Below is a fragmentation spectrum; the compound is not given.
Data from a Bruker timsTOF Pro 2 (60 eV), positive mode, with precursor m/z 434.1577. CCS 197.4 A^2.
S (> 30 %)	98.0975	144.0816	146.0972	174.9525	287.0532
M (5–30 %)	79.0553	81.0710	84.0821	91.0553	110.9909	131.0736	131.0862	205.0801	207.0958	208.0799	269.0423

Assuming [M+H]+, subtracting the adduct gives 434.1577 - 1.0073 = 433.1504 Da for the neutral.
184 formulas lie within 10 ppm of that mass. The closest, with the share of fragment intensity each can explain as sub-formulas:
C18H28FN3O4S2 -0.2 ppm, 100%
C17H24FN3O9 +1.8 ppm, 96%
C21H27N3O3S2 +2.4 ppm, 100%
Parsimony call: C21H27N3O3S2 (+2.4 ppm, RDBE 10) beats C18H28FN3O4S2, which covers the fragments equally but needs more heteroatom kinds.
Top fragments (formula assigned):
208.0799 C11H14NOS+, loss of C10H14N2O2S
174.9525 C5H3O3S2+, loss of C16H25N3
146.0972 C10H12N+, loss of C11H16N2O3S2
144.0816 C10H10N+, loss of C11H18N2O3S2
131.0862 C10H11+, loss of C11H17N3O3S2
110.9909 C5H3OS+, loss of C16H25N3O2S
98.0975 C6H12N+, loss of C15H16N2O3S2
84.0821 C5H10N+, loss of C16H18N2O3S2; tetrahydropyridinium (piperidine type)
81.0710 C6H9+, loss of C15H19N3O3S2
Annotation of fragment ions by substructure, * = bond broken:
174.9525 *C(=O)c1sccc1S(*)(=O)=O
146.0972 *N1Cc2ccccc2C(C)C1
144.0816 *N1Cc2ccccc2C(C)C1
131.0862 *Cc1ccccc1C(C)C*
So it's CC1CN(S(=O)(=O)c2ccsc2C(=O)NCC2CCCCN2)Cc2ccccc21, which fits C21H27N3O3S2.
